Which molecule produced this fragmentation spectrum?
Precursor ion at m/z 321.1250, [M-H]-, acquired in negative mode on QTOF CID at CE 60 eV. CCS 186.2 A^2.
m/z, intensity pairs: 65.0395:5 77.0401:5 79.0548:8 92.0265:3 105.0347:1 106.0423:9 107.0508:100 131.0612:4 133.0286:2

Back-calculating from [M-H]-, 321.1250 + 1.0073 yields a neutral mass of 322.1323 Da.
48 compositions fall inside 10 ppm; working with C19H18N2O3 (+1.7 ppm; RDBE 12).
Consistent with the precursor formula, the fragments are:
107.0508 C7H7O-, loss of C12H10N2O2
106.0423 C7H6O-, loss of C12H11N2O2
79.0548 C6H7-, loss of C13H10N2O3
77.0401 C6H5-, loss of C13H12N2O3
65.0395 C5H5-, loss of C14H12N2O3
With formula C19H18N2O3, the structure that explains the spectrum is Cc1coc(-c2ccc(C)c(NC(=O)Cc3cccc(O)c3)c2)n1.
